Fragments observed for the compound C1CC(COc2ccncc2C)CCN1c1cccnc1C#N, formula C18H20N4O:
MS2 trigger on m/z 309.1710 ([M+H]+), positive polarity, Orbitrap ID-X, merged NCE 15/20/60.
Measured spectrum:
strong (>30%): 200.1181 [C12H14N3+]
medium (5-30%): 69.0695 [C5H9+] 132.0552 [C7H6N3+] 183.0914 [C12H11N2+] 146.0709 [C8H8N3+]
weak (<5%): 168.0679 [C11H8N2+] 110.0597 [C6H8NO+]
